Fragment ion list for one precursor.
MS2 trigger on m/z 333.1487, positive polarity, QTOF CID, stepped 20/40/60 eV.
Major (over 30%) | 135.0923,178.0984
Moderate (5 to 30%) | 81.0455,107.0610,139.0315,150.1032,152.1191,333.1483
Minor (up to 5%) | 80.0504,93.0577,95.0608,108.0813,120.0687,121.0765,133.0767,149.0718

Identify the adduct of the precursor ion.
[M+H]+
From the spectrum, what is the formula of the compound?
C17H21ClN4O
Name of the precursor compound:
N-[(5-chloro-2-methylphenyl)methyl]-4-(1H-pyrazol-5-yl)piperidine-1-carboxamide
Give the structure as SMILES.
Cc1ccc(Cl)cc1CNC(=O)N1CCC(c2ccn[nH]2)CC1
